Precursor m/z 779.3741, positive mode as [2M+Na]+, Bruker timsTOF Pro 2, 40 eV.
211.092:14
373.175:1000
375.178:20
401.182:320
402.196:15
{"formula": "C19H22N8O", "smiles": "Cc1ccc(-c2nnn(CC(=O)NC3CCCN(c4cccnn4)C3)n2)cc1"}
